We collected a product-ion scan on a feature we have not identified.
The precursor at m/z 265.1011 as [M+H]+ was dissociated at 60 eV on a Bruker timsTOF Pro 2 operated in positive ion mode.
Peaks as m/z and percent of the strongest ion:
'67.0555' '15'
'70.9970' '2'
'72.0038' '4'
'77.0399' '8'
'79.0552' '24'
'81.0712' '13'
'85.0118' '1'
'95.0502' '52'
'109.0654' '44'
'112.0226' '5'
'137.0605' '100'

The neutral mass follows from [M+H]+ as 265.1011 - 1.0073 = 264.0938 Da.
Taking C13H16N2O2S from the 24 candidates at 10 ppm (+2.2 ppm error, RDBE 7).
Taking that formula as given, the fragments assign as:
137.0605 C8H9O2+, loss of C5H8N2S
109.0654 C7H9O+, loss of C6H8N2OS
95.0502 C6H7O+, loss of C7H10N2OS
81.0712 C6H9+, loss of C7H8N2O2S
79.0552 C6H7+, loss of C7H10N2O2S
77.0399 C6H5+, loss of C7H12N2O2S
67.0555 C5H7+, loss of C8H10N2O2S
Cleavage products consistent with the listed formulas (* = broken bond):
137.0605 *C(=O)c1c(C)oc(C)c1C
109.0654 *c1c(C)oc(C)c1C
Candidate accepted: Cc1csc(CNC(=O)c2c(C)oc(C)c2C)n1, C13H16N2O2S.
